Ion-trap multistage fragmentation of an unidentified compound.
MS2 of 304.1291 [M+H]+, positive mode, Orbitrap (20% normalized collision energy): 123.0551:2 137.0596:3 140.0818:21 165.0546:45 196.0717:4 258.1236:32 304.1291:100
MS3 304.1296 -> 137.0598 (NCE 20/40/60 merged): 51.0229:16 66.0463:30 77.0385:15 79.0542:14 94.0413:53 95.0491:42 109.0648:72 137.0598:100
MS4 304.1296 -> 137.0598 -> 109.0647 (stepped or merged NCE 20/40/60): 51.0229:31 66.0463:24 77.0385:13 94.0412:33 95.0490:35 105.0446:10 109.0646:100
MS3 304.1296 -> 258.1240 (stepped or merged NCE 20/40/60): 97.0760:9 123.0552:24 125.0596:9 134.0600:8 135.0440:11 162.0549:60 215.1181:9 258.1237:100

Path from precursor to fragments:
C15H18N3O4+ -(C7H9N3O2)-> C8H9O2+ -(CO)-> C7H9O+
C15H18N3O4+ -(CH2O2)-> C14H16N3O2+
FORMULA: C15H17N3O4
SMILES: COc1ccc(C(NC(=O)c2cc(C)nn2C)C(=O)O)cc1
